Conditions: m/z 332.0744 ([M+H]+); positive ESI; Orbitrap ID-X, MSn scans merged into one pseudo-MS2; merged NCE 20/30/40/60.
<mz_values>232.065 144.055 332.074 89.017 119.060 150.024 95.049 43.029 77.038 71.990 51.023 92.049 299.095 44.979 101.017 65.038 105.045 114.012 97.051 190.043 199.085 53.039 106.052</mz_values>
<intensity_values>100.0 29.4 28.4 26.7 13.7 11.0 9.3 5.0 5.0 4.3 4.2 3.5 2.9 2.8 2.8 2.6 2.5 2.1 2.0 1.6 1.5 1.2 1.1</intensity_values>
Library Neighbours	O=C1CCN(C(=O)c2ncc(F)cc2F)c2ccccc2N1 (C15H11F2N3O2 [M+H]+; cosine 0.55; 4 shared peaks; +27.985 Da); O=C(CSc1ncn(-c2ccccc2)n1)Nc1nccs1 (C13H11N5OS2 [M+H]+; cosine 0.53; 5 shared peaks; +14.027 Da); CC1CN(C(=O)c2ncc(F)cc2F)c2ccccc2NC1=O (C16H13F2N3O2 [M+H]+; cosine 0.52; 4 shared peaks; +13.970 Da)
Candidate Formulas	C12H21Cl2FNO2P (+0.1 ppm), C9H18FN3O5S2 (-0.2 ppm), C13H13N7S2 (-0.8 ppm), C9H16ClF2N5O2S (-3.0 ppm), C10H20ClFN3O2PS (-4.6 ppm); 38 CHNOPSFCl formulas within 5 ppm
Formula	C13H13N7S2
Fragments	232.065 C10H10N5S+, 92.049 C6H6N+, 77.038 C6H5+
Smiles	Cc1nnc(SCc2nc(N)nc(Nc3ccccc3)n2)s1
Name	6-{[(5-methyl-1,3,4-thiadiazol-2-yl)sulfanyl]methyl}-N-phenyl-1,3,5-triazine-2,4-diamine
